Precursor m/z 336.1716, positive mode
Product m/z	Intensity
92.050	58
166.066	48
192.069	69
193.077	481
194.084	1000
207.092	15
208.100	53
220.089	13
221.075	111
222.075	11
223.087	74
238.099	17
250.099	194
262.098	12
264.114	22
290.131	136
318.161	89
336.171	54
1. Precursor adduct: [M+H]+
2. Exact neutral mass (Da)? 335.1634
3. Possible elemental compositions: C12H23ClFN7O (+2.0 ppm), C11H23FN7O2P (+2.5 ppm), C20H21N3O2 (+2.8 ppm), C15H22ClN7 (+5.4 ppm), C11H24F3N3O5 (-7.4 ppm); 36 CHNOPSFCl formulas within 10 ppm
4. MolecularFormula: C20H21N3O2
5. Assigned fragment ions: 318.161 C20H20N3O+; 290.131 C18H16N3O+; 250.099 C15H12N3O+; 194.084 C13H10N2+; 193.077 C13H9N2+
6. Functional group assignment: amide, alcohol, benzene ring, piperidine, imidazole
7. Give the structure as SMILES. CC1(O)CCCN(C(=O)c2ccc(-n3cnc4ccccc43)cc2)C1
8. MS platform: Bruker timsTOF Pro 2
9. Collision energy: 60 eV
10. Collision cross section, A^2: 189.9
